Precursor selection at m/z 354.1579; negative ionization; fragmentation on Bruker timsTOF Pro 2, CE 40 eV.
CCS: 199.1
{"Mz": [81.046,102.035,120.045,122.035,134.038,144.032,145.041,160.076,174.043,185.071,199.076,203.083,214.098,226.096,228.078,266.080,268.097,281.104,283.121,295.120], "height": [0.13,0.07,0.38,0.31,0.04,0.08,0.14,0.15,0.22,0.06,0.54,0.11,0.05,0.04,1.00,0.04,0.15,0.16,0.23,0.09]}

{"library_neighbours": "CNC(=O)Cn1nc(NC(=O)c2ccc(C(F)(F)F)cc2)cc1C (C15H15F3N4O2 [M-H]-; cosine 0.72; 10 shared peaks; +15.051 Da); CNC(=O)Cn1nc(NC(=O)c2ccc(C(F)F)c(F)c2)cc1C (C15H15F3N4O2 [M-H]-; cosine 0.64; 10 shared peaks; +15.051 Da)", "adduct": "[M-H]-", "neutral_mass": "355.1644", "formula": "C18H21N5O3", "groups": "amide, benzene ring, pyrazole", "smiles": "CNC(=O)Cn1nc(NC(=O)c2cccc(C(=O)NC3CC3)c2)cc1C"}
